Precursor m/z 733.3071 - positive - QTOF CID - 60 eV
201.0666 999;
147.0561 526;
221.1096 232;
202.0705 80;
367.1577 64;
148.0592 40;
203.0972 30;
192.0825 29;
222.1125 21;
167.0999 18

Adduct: [2M+H]+. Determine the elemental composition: C20H19FN4O2. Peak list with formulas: 203.0972 C12H12FN2+. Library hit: N-(5-fluoro-1,2,3,4-tetrahydroisoquinolin-6-yl)-3-(4-oxo-3,4-dihydroquinazolin-3-yl)propanamide. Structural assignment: O=C(CCn1cnc2ccccc2c1=O)Nc1ccc2c(c1F)CCNC2.
